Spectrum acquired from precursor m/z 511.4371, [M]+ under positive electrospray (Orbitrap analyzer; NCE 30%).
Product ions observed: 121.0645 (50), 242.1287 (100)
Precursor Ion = C32H55N4O+
Formula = C32H55N4O+
Class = Anisoles
Groups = methoxy, quaternary ammonium, benzene ring, pyrimidine, long alkyl chain
Name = thonzonium
Smiles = CCCCCCCCCCCCCCCC[N+](C)(C)CCN(Cc1ccc(OC)cc1)c1ncccn1
